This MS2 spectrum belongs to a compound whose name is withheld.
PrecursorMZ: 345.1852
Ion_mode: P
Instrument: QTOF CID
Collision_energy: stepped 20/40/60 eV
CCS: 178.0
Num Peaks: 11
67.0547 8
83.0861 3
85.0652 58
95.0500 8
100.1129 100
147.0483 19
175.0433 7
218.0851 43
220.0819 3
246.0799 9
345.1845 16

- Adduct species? [M+H]+
- Which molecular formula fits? C16H28N2O4S
- Name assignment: 1-methanesulfonyl-N-[1-(2-methylpiperidin-1-yl)-1-oxopropan-2-yl]cyclopentane-1-carboxamide
- Annotation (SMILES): CC(NC(=O)C1(S(C)(=O)=O)CCCC1)C(=O)N1CCCCC1C
